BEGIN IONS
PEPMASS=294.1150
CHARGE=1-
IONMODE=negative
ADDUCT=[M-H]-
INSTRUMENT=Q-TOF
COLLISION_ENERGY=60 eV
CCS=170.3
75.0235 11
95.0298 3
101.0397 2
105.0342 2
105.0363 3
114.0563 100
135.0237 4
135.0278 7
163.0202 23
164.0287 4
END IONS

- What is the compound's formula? C15H18FNO4
- Top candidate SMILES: COc1cccc(CCC(=O)N2CCCC2C(=O)O)c1F
- What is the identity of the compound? (2S)-1-[3-(2-fluoro-3-methoxyphenyl)propanoyl]pyrrolidine-2-carboxylic acid
